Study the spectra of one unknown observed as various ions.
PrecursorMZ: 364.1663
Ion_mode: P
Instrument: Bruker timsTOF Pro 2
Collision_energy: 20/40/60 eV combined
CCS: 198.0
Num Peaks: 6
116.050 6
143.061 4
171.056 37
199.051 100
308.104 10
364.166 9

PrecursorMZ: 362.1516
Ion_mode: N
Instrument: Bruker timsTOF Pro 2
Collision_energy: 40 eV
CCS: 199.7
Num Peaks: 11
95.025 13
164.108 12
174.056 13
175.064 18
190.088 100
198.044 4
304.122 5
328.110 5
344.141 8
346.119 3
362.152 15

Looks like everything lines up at 363.1590 from 364.1663 as [M+H]+, 363.1589 from 362.1516 as [M-H]- neutral.
Q: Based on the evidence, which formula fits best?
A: C21H21N3O3
Q: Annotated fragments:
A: from the [M-H]- precursor, 190.088 C11H12NO2-, 175.064 C10H9NO2-, 174.056 C10H8NO2-, 164.108 C10H14NO-, 95.025 C4H3N2O-
Q: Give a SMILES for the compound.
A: CC(C)(C)c1ccc(O)c(NC(=O)c2cccc(Oc3cnccn3)c2)c1
